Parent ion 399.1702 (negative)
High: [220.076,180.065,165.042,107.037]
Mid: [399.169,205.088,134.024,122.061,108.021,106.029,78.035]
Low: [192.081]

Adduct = [M-H]-
Candidate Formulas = C11H26F5N6O2P (-0.1 ppm), C22H28ClF3O (-1.5 ppm), C25H24N2O3 (-3.0 ppm), C19H38Cl2S2 (-4.3 ppm); 54 CHNOPSFCl formulas within 5 ppm
Formula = C25H24N2O3
Groups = amide; methoxy; benzene ring; indole
Smiles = COc1ccc(OCC(=O)NCC(c2ccccc2)c2c[nH]c3ccccc23)cc1
Instrument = Orbitrap ID-X, MSn scans merged into one pseudo-MS2
Collision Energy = NCE 20/30/40/60 merged
